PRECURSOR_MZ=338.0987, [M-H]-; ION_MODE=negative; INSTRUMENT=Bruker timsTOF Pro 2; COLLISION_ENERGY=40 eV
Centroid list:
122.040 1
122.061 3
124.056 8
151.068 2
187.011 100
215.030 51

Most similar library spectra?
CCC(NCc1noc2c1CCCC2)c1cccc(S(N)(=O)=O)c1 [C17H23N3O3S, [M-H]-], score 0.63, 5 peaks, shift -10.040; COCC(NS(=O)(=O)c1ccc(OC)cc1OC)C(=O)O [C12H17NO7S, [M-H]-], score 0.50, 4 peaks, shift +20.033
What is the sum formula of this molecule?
C15H18FN3O3S
Which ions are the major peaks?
215.030 C8H8FN2O2S-, 187.011 C7H6FNO2S-, 124.056 C7H7FN-, 122.061 C7H8NO-
Which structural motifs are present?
secondary amine; sulfonamide; benzene ring; aryl fluoride
SMILES:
c1(CNCc2ccc(S(N)(=O)=O)cc2F)noc2c1CCCC2
